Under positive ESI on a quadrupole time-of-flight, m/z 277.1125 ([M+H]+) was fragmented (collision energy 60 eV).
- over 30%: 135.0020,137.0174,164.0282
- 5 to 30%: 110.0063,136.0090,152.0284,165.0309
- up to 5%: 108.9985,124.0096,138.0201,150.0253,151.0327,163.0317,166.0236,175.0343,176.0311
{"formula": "C13H16N4OS", "groups": "amide, piperidine, thiophene, pyrimidine", "smiles": "CC1CCC(C(N)=O)CN1c1ncnc2ccsc12", "name": "6-methyl-1-{thieno[3,2-d]pyrimidin-4-yl}piperidine-3-carboxamide"}
